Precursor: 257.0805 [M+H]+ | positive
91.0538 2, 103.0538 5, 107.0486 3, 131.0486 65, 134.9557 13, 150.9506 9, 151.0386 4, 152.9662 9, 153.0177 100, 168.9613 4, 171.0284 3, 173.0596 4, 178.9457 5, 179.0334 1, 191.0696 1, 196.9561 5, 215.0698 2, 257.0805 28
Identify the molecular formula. C15H12O4
Anyone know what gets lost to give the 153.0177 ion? C8H8
To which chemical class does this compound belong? Phenylpropanoids and polyketides > Linear 1,3-diarylpropanoids
Biosynthetic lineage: Shikimates and Phenylpropanoids / Flavonoids / Chalcones
Structure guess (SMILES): O=C(C=Cc1ccccc1)c1c(O)cc(O)cc1O
Structure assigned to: Pinocembrin chalcone
Reported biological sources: Populus szechuanica, Populus laurifolia, Piper lanceifolium and others
Instrument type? Orbitrap ID-X
Energy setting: NCE 30
